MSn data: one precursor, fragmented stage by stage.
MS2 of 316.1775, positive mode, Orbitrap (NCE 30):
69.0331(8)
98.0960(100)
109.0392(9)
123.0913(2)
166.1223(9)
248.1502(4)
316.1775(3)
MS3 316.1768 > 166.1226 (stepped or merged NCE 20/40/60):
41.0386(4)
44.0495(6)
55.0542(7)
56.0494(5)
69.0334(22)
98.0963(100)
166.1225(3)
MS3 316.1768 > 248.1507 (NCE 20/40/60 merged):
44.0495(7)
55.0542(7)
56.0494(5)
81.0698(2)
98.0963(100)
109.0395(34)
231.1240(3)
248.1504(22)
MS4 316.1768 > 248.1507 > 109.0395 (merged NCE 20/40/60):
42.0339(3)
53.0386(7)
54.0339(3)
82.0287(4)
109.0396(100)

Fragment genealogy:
C16H22N5O2+ -(C6H6N4O)-> C10H16NO+
C16H22N5O2+ -(C4H4O)-> C12H18N5O+ -(C7H13N3)-> C5H5N2O+
adduct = [M+H]+
formula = C16H21N5O2
smiles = Cn1cc(-c2nc(C3CCCCCN3C(=O)C3CC3)no2)cn1
